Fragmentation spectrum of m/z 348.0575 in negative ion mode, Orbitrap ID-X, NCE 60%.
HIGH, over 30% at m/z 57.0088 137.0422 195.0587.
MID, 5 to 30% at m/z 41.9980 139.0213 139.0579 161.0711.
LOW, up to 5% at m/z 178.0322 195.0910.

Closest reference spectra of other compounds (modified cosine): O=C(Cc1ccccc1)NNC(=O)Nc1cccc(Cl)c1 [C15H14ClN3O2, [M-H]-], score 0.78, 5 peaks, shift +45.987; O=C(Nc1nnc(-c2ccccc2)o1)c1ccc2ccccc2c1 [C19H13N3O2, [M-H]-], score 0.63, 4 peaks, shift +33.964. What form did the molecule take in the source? [M-H]-. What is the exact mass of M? 349.0652. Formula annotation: C16H16ClN3O2S. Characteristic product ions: 41.9980 = cyanate. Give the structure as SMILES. O=C(NNC(=O)c1csc2c1CCCC2)Nc1cccc(Cl)c1.
